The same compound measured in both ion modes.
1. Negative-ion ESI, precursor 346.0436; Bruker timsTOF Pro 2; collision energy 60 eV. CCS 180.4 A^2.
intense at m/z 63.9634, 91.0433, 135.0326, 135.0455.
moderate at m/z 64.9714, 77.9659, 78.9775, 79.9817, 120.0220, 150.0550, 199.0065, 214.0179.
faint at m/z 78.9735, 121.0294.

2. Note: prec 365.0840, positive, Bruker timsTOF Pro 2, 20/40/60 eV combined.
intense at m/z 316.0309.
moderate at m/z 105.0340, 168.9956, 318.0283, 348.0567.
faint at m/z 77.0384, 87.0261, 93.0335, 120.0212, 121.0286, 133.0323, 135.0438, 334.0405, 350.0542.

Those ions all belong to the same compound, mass 347.0509 from 346.0436 as [M-H]-, 347.0502 from 365.0840 as [M+NH4]+.
Give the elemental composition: C13H17NO6S2
Which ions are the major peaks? from the [M-H]- precursor, 214.0179 C8H8NO4S-, 199.0065 C8H7O4S-, 135.0455 C8H7O2-, 120.0220 C7H4O2-, 63.9634 O2S-
Putative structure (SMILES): COC(=O)c1cccc(S(=O)(=O)NCC2CCS(=O)(=O)C2)c1
